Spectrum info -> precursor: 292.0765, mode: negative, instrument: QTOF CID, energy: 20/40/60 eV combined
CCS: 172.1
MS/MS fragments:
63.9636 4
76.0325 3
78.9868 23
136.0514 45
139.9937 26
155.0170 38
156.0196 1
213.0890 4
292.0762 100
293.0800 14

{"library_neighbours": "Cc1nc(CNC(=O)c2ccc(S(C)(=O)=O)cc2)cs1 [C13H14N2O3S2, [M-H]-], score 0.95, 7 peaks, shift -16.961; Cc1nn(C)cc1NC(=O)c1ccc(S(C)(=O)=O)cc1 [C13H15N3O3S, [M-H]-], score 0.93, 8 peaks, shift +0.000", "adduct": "[M-H]-", "formula": "C13H15N3O3S", "precursor_ion": "C13H14N3O3S-", "fragments": "213.0890 C12H11N3O-, 155.0170 C7H7O2S-, 136.0514 C6H6N3O-, 78.9868 CH3O2S-, 63.9636 O2S-", "rdbe": "8", "groups": "amide; sulfone; benzene ring; pyrazole", "name": "N-(3,5-dimethyl-1H-pyrazol-4-yl)-4-methanesulfonylbenzamide", "smiles": "Cc1n[nH]c(C)c1NC(=O)c1ccc(S(C)(=O)=O)cc1"}
